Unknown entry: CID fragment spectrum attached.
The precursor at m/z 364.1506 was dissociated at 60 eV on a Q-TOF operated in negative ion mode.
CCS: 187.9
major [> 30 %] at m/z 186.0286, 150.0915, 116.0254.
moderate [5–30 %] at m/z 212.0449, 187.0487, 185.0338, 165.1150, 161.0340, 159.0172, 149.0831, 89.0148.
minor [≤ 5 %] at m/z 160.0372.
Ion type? [M-H]-
Neutral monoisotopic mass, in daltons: 365.1576
Precursor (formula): C16H17F3N7-
Which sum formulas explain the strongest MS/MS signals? 212.0449 C9H5F3N3-; 186.0286 C7H3F3N3-; 116.0254 C6H2N3-
Composition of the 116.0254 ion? C6H2N3-
What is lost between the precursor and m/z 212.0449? C7H12N4
What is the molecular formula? C16H18F3N7
Anyone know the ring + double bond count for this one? 10
Annotated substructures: aniline nitrogen; nitrile; pyridine; piperidine; trifluoromethyl
Annotated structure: CN(C)c1n[nH]c(C2CCN(c3nc(C(F)(F)F)ccc3C#N)CC2)n1
